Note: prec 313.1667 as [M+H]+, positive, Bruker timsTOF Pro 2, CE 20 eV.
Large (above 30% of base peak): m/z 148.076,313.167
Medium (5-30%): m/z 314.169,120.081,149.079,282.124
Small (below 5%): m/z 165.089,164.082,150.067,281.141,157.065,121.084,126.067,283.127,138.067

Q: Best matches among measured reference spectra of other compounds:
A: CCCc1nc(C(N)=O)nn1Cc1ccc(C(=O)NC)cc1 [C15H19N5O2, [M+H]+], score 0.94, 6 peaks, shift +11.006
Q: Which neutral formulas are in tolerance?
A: C17H20N4O2 (+2.6 ppm), C15H25N2O3P (-2.7 ppm), C13H26ClFN2O3 (-7.0 ppm), C15H30Cl2O2 (-9.2 ppm); 31 CHNOPSFCl formulas within 10 ppm
Q: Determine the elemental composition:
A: C17H20N4O2
Q: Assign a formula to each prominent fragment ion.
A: 282.124 C16H16N3O2+, 148.076 C9H10NO+, 120.081 C8H10N+
Q: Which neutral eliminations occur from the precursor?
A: CH5N (methylamine) to 282.124
Q: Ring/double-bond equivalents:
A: 10
Q: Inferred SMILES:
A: CNC(=O)c1ccc(CN(c2nccc(OC)n2)C2CC2)cc1
